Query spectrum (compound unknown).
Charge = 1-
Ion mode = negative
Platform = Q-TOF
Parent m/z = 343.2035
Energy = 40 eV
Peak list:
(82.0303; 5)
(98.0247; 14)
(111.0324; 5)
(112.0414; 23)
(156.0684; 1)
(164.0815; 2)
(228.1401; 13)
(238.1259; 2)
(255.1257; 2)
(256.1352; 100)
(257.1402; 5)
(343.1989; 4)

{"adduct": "[M-H]-", "precursor_ion": "C20H27N2O3-", "formula": "C20H28N2O3", "smiles": "COCCN1CC(C(=O)NCC2(C)CCCc3ccccc32)CC1=O"}
